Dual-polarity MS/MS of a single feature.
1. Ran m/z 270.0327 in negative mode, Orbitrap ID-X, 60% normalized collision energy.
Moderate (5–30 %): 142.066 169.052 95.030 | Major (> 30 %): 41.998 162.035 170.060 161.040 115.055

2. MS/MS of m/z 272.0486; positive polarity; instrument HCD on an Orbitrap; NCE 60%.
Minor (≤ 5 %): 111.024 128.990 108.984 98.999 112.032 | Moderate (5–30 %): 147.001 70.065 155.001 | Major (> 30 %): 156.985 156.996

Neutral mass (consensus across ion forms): 271.0400 from 270.0327 as [M-H]-, 271.0413 from 272.0486 as [M+H]+
FORMULA: C12H11ClFNO3
FRAGMENTS: from the [M-H]- precursor, 170.060 C11H8NO-; 169.052 C11H7NO-; 161.040 C10H6FO-; 95.030 C6H4F-; 41.998 CNO-
SMILES: O=C(O)C1CCCN1C(=O)c1cccc(F)c1Cl
